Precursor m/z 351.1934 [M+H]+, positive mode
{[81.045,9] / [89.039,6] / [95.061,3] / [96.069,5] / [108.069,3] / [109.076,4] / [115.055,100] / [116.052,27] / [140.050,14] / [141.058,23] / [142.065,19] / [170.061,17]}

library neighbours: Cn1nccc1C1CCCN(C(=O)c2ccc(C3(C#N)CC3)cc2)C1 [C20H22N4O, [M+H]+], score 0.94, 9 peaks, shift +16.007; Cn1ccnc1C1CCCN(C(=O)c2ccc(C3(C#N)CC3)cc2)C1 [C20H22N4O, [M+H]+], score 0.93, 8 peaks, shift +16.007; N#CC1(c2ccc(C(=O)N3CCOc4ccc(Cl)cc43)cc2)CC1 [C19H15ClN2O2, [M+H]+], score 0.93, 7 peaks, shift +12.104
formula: C19H22N6O
fragments: 170.061 C11H8NO+, 142.065 C10H8N+, 141.058 C10H7N+, 140.050 C10H6N+, 115.055 C9H7+, 96.069 C5H8N2+, 89.039 C7H5+, 81.045 C4H5N2+
smiles: CN(C)C1CN(C(=O)c2ccc(C3(C#N)CC3)cc2)CC1n1ccnn1
instrument: Bruker timsTOF Pro 2
collision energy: 60 eV
ccs: 193.5
